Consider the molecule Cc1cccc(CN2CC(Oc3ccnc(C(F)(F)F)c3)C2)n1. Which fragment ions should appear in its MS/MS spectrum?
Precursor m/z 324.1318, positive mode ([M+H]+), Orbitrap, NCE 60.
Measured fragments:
> (44.0493, 3%) <C2H6N+>
> (68.0491, 7%) <C4H6N+>
> (77.0382, 5%) <C6H5+>
> (79.0538, 58%)
> (94.0647, 33%) <C6H8N+>
> (95.0487, 9%)
> (106.0647, 76%) <C7H8N+>
> (107.0725, 35%) <C7H9N+>
> (117.0569, 3%) <C8H7N+>
> (120.0803, 3%) <C8H10N+>
> (124.0753, 100%)
> (132.0803, 22%) <C9H10N+>
> (133.0881, 4%) <C9H11N+>
> (134.0959, 10%) <C9H12N+>
> (135.0913, 15%) <C8H11N2+>
> (182.0409, 6%) <C9H6F2NO+>
